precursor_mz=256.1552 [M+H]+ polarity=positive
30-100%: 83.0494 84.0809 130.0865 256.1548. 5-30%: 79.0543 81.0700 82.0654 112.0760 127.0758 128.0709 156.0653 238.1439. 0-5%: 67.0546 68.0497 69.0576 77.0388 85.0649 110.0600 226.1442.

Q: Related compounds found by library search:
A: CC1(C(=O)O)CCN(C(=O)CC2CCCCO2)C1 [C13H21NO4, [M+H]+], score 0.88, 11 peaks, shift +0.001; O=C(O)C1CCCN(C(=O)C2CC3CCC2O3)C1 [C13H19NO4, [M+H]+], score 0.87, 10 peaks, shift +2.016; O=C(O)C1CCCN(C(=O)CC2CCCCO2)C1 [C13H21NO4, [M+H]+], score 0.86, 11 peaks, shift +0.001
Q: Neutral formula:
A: C13H21NO4
Q: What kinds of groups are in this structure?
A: carboxylic acid; amide; pyrrolidine
Q: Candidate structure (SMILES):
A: CC1(C(=O)O)CCN(C(=O)CC2CCOCC2)C1
Q: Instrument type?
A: Bruker timsTOF Pro 2
Q: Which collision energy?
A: 20/40/60 eV combined
Q: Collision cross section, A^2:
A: 156.4
